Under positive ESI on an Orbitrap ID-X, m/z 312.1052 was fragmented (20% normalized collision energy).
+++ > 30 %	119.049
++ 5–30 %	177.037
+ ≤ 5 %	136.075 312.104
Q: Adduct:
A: [M+H]+
Q: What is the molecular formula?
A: C18H17NO2S
Q: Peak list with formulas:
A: 177.037 C10H9OS+, 119.049 C8H7O+
Q: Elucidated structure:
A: Cc1ccccc1C(=O)NCCc1ccc(-c2ccoc2)s1
